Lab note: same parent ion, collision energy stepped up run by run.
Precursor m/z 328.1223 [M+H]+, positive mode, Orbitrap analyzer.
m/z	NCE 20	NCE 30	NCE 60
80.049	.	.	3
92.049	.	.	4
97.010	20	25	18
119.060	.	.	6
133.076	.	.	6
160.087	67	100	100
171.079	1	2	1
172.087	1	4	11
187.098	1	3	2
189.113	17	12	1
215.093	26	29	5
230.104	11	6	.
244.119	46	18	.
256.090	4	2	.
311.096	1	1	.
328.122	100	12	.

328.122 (C16H18N5OS+) dominates at low energy and 160.087 (C9H10N3+) at high energy.
{"fragments": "244.119 C12H14N5O+; 230.104 C11H12N5O+; 215.093 C11H11N4O+; 189.113 C10H13N4+; 172.087 C10H10N3+; 160.087 C9H10N3+; 97.010 C5H5S+", "formula": "C16H17N5OS", "smiles": "Cc1cc2ncc3c(n2n1)CCN(C(=O)NCc1cccs1)C3"}
